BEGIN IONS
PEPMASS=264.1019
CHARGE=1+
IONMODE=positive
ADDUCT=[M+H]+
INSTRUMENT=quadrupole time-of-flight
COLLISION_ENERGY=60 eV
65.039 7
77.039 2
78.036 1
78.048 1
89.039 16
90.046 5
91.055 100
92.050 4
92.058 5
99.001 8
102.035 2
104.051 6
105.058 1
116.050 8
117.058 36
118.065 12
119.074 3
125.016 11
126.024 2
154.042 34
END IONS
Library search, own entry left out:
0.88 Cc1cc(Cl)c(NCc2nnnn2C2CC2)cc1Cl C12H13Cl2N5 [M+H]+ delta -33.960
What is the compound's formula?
C12H14ClN5
Top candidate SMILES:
Cc1cccc(Cl)c1NCc1nnnn1C1CC1
